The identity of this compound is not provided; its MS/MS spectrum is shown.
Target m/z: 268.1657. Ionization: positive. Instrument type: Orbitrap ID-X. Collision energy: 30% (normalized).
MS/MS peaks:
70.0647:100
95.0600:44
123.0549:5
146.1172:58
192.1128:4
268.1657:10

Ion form [M+H]+; neutral M computed as 268.1657 - 1.0073 = 267.1584.
5 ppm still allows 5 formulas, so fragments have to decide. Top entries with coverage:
C13H21N3O3 +0.5 ppm, 100%
C8H22ClN7O +3.7 ppm, 49%
C10H22FN3O4 -3.8 ppm, 75%
C7H22N7O2P +4.4 ppm, 77%
Fragment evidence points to C13H21N3O3; deviation +0.5 ppm, 5 rings plus double bonds.
How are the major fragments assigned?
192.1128 C10H14N3O+, loss of C3H8O2
146.1172 C7H16NO2+, loss of C6H6N2O
123.0549 C6H7N2O+, loss of C7H15NO2
95.0600 C5H7N2+, loss of C8H15NO3
70.0647 C4H8N+, loss of C9H14N2O3; pyrrolinium (proline/pyrrolidine immonium)
Compound: COCCOC1CCN(C(=O)Cc2cnn(C)c2)C1; Formula: C13H21N3O3
